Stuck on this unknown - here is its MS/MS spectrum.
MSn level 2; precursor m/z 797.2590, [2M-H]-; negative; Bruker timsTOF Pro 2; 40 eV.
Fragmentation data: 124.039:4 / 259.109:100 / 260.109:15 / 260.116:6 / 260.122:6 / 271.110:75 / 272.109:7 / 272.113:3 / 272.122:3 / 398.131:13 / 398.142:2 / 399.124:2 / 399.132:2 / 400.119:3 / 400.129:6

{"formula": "C21H22ClN3O3", "smiles": "Cc1cccc(C)c1NC(=O)CNC(=O)C1CC(=O)N(c2ccc(Cl)cc2)C1", "name": "2-{[1-(4-chlorophenyl)-5-oxopyrrolidin-3-yl]formamido}-N-(2,6-dimethylphenyl)acetamide"}
